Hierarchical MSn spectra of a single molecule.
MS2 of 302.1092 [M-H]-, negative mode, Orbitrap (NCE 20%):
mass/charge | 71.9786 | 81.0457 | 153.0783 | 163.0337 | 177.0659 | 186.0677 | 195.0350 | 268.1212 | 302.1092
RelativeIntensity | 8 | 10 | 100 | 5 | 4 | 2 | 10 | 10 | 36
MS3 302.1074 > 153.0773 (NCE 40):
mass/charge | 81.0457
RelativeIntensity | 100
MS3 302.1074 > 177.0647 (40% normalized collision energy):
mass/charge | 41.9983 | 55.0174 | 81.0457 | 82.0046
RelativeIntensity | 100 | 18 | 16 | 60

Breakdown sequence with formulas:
C14H16N5OS- -(C8H7NS)-> C6H9N4O-
Q: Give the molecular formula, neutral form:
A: C14H17N5OS
Q: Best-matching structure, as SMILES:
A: Cc1ccn(CC(=O)NNC(=S)NCc2ccccc2)n1
Q: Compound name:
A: N-benzyl-2-[(3-methyl-1H-pyrazol-1-yl)acetyl]hydrazinecarbothioamide
